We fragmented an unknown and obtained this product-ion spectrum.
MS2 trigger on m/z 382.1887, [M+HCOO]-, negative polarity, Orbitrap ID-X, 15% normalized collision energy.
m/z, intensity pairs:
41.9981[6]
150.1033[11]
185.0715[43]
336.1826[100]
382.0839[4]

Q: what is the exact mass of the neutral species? 337.1903
Best-matching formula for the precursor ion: C20H24N5O3-
Which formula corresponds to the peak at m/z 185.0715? C11H9N2O-
What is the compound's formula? C19H23N5O
Calc. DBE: 11
Detected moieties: urea, benzene ring, indole, piperidine, imidazole
Which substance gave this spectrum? 2-(1H-imidazol-2-yl)-N-[2-(1H-indol-3-yl)ethyl]piperidine-1-carboxamide
Resolved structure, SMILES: O=C(NCCc1c[nH]c2ccccc12)N1CCCCC1c1ncc[nH]1
